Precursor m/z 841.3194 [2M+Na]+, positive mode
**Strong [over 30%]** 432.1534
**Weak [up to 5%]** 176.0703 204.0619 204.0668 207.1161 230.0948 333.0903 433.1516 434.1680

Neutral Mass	409.1638
Formula	C22H23N3O5
Precursor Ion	C44H46N6NaO10+
Smiles	CN(C)C(=O)C1CN(C(=O)CCCn2c(=O)oc3ccccc32)c2ccccc2O1
Instrument	Bruker timsTOF Pro 2
Collision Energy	60 eV
Ccs	279.7
